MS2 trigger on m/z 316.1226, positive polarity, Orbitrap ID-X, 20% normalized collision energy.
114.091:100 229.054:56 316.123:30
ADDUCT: [M+H]+
CANDIDATE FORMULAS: C15H17N5OS (-0.2 ppm), C15H23ClNO2P (-0.5 ppm), C9H20Cl2FN7 (+3.8 ppm); 21 CHNOPSFCl formulas within 5 ppm
FORMULA: C15H17N5OS
FRAGMENTS: 229.054 C11H9N4S+; 114.091 C6H12NO+
NEUTRAL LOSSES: C4H9NO (morpholine) to 229.054
GROUPS: tertiary amine, thioether, benzene ring, indole, morpholine
SMILES: c1ccc2c(c1)[nH]c1nc(SCCN3CCOCC3)nnc12
